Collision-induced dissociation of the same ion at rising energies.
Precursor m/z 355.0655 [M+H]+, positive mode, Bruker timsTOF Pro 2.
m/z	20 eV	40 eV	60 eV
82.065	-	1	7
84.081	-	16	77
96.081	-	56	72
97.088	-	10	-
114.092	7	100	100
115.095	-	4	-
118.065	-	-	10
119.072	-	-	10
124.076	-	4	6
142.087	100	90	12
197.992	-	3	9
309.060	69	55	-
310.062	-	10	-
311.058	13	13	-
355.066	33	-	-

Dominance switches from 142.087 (C7H12NO2+) to 114.092 (C6H12NO+) across the collision energy range.
{"formula": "C15H19BrN2O3", "smiles": "c1cc(C)cc(Br)c1NC(=O)CN1CCCC1(C)C(=O)O", "name": "1-{[(2-bromo-4-methylphenyl)carbamoyl]methyl}-2-methylpyrrolidine-2-carboxylic acid"}
